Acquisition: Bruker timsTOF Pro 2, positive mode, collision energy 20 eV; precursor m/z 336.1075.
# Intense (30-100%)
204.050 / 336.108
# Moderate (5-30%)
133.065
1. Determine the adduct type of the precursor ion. [M+H]+
2. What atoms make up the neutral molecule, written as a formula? C15H12F3N5O
3. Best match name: N-(3,4-dihydro-2H-1-benzopyran-4-yl)-3-(trifluoromethyl)-[1,2,4]triazolo[4,3-b]pyridazin-6-amine
4. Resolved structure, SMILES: FC(F)(F)c1nnc2ccc(NC3CCOc4ccccc43)nn12
